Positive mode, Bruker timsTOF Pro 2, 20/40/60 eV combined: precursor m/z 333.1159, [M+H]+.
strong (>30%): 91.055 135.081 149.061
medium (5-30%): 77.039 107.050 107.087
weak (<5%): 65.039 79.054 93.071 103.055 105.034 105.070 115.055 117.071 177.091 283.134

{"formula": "C18H20O4S", "smiles": "CCOc1ccccc1CS(=O)Cc1cccc2c1OCCO2"}
